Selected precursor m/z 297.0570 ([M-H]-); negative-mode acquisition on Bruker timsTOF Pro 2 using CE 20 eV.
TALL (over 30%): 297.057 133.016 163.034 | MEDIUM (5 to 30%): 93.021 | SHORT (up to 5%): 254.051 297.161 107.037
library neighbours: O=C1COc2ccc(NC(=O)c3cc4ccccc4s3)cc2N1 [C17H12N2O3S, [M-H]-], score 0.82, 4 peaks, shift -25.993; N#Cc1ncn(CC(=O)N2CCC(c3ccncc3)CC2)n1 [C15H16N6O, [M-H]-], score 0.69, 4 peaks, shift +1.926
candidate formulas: C9H12F6O4 (+1.0 ppm), C13H10N6OS (+2.0 ppm), C12H21Cl2O2P (-4.5 ppm), C9H18N2O5S2 (-4.8 ppm), C12H14N2O5S (+6.5 ppm); 60 CHNOPSFCl formulas within 10 ppm
formula: C13H10N6OS
smiles: Cc1cccc2sc(NC(=O)Cn3cnc(C#N)n3)nc12
